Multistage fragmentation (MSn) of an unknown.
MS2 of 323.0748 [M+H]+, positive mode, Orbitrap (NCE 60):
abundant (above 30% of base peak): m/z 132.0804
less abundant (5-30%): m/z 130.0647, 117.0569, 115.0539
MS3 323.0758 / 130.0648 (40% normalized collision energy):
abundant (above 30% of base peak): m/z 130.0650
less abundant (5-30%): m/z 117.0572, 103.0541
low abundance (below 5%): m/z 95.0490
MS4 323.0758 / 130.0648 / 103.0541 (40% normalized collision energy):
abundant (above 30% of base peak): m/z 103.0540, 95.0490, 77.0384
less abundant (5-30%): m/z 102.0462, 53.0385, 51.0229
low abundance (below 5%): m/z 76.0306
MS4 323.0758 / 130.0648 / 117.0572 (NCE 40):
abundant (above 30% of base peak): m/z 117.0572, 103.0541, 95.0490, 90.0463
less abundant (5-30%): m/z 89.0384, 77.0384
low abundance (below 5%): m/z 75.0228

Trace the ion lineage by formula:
C16H14ClF2N2O+, minus C7H6ClF2NO gives C9H8N+, minus CHN gives C8H7+
C16H14ClF2N2O+, minus C7H6ClF2NO gives C9H8N+, minus CH gives C8H7N+
Q: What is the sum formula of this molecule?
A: C16H13ClF2N2O
Q: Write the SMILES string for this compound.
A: O=C(NC1CCc2ncccc2C1)c1cc(F)c(Cl)cc1F
